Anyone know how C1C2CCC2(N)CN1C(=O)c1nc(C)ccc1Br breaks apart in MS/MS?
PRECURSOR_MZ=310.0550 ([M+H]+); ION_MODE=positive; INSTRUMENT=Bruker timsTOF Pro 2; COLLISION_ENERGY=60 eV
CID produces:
77.039 9 C6H5+
90.034 34 C6H4N+
91.042 51 C6H5N+
142.950 45
143.061 37 C9H7N2+
169.961 100 C6H5BrN+
196.972 23 C7H6BrN2+
249.998 18 C10H9BrN3+
